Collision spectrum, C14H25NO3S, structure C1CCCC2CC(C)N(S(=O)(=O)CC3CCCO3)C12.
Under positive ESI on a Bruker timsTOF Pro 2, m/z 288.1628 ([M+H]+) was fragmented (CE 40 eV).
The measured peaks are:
+++ over 30% at m/z 81.071 [C6H9+], 149.028 [C5H9O3S+].
++ 5 to 30% at m/z 67.055 [C5H7+], 79.055 [C6H7+], 83.050 [C5H7O+], 85.065 [C5H9O+], 95.086 [C7H11+], 96.082 [C6H10N+], 123.117 [C9H15+], 138.129 [C9H16N+], 192.069 [C7H14NO3S+].
CCS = 160.1
